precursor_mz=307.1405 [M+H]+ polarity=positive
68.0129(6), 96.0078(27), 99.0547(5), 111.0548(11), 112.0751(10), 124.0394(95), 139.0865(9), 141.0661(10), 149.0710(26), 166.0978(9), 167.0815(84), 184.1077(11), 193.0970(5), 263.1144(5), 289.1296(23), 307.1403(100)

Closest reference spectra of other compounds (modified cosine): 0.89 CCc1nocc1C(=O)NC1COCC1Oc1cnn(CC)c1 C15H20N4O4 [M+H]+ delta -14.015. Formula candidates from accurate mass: C14H18N4O4 (+1.4 ppm), C13H23ClN2O4 (-4.6 ppm), C13H22O8 (+5.7 ppm); 28 CHNOPSFCl formulas within 10 ppm. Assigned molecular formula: C14H18N4O4. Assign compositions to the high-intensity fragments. 289.1296 C14H17N4O3+, 184.1077 C8H14N3O2+, 167.0815 C8H11N2O2+, 149.0710 C8H9N2O+, 141.0661 C6H9N2O2+, 124.0394 C6H6NO2+, 111.0548 C5H7N2O+, 96.0078 C4H2NO2+. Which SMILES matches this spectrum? CCc1nocc1C(=O)NC1COCC1Oc1cnn(C)c1. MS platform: Bruker timsTOF Pro 2. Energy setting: 20 eV. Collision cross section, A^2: 172.7.
